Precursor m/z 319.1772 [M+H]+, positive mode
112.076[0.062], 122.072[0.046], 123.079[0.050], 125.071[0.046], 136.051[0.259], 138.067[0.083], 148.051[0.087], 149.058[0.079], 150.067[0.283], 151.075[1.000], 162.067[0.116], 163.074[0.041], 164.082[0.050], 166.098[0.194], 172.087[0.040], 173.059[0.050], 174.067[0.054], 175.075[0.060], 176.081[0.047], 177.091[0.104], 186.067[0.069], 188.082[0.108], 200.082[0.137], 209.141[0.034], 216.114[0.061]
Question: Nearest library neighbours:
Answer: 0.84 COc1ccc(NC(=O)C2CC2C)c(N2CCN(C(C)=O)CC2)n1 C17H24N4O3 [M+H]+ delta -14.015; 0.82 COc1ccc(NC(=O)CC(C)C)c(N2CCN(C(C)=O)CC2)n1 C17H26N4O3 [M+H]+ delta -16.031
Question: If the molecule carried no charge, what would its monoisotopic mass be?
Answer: 318.1692
Question: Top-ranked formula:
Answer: C16H22N4O3
Question: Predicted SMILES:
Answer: COc1ccc(NC(=O)C2CC2)c(N2CCN(C(C)=O)CC2)n1
Question: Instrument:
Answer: Bruker timsTOF Pro 2
Question: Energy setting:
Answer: 60 eV
Question: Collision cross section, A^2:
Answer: 175.0
